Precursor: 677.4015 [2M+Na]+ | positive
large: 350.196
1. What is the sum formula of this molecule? C18H25N5O
2. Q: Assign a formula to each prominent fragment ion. 350.196 C18H25N5NaO+
3. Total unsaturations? 9
4. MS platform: Bruker timsTOF Pro 2
5. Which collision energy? 60 eV
6. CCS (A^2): 256.7
